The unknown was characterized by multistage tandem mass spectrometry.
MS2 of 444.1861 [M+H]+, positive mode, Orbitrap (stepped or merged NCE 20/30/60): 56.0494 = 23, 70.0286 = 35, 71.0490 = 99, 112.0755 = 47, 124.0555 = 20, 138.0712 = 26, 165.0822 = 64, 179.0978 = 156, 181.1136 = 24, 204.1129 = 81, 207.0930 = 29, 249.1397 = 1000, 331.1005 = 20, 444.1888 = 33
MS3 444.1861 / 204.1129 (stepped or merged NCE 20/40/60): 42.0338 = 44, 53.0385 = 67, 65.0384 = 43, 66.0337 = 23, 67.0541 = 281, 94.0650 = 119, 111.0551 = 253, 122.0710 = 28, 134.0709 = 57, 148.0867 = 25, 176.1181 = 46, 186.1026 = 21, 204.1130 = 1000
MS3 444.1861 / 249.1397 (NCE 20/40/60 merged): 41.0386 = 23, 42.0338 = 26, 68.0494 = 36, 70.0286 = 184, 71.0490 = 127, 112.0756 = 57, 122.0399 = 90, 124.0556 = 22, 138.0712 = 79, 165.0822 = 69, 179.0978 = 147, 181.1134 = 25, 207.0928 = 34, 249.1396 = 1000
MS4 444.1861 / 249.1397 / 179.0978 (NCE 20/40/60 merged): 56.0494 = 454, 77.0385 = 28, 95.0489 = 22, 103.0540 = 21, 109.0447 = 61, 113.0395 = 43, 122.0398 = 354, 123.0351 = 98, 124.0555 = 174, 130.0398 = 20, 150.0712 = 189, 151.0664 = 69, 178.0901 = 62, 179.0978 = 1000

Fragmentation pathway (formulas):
C22H27FN5O2S+, minus C8H9N3OS gives C14H18FN2O+, minus C4H6O gives C10H12FN2+
formula	C22H26FN5O2S
smiles	O=C(Nc1ccc(SCCCC(=O)N2CCN(c3ccccc3F)CC2)nn1)C1CC1
